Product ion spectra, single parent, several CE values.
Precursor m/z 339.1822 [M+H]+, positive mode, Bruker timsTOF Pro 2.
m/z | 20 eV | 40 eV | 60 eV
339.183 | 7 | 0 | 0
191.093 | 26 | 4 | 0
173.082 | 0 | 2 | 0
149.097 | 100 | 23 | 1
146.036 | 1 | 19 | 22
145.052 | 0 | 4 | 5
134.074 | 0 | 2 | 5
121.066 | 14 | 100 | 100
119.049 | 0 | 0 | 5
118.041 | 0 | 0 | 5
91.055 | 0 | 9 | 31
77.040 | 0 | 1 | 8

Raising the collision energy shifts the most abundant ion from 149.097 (C10H13O+) to 121.066 (C8H9O+).
{"fragments": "191.093 C9H11N4O+, 149.097 C10H13O+, 146.036 C7H4N3O+, 121.066 C8H9O+, 91.055 C7H7+", "formula": "C19H22N4O2", "name": "N-ethyl-N-[1-(4-methoxyphenyl)propan-2-yl]imidazo[1,2-a]pyrimidine-2-carboxamide", "smiles": "CCN(C(=O)c1cn2cccnc2n1)C(C)Cc1ccc(OC)cc1"}
